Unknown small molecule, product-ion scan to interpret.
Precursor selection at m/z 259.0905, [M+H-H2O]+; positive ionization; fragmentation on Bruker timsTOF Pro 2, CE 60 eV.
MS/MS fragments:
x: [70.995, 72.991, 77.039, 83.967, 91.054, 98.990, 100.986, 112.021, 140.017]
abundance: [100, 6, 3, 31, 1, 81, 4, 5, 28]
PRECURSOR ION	C14H15N2OS+
FORMULA	C14H16N2O2S
SMILES	CC(Oc1cccc(C#N)c1)C(=O)N1CCSCC1
NAME	3-{[1-oxo-1-(thiomorpholin-4-yl)propan-2-yl]oxy}benzonitrile
